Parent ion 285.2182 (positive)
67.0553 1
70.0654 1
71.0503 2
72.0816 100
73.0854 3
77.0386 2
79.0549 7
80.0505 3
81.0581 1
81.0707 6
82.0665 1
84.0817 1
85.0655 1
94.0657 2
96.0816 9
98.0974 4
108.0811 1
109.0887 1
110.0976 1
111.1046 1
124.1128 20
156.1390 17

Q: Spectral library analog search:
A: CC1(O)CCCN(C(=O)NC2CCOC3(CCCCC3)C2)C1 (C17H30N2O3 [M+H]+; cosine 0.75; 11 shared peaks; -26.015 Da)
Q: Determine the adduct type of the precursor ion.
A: [M+H]+
Q: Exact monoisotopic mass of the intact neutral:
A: 284.2100
Q: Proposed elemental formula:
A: C15H28N2O3
Q: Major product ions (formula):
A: 156.1390 C9H18NO+, 124.1128 C8H14N+, 72.0816 C4H10N+
Q: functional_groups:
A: amide, methoxy, tertiary amine, piperidine
Q: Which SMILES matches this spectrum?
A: COCC1CCCN(C(C)C(=O)NCC2CCCO2)C1
Q: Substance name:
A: 2-[3-(methoxymethyl)piperidin-1-yl]-N-[(oxolan-2-yl)methyl]propanamide
Q: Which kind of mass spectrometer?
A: Bruker timsTOF Pro 2
Q: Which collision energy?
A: 60 eV
Q: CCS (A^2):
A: 173.8
